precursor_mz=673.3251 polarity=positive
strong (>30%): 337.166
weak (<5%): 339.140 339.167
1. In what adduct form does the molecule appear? [2M+H]+
2. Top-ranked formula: C19H20N4O2
3. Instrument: Bruker timsTOF Pro 2
4. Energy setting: 20 eV
5. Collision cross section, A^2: 258.5
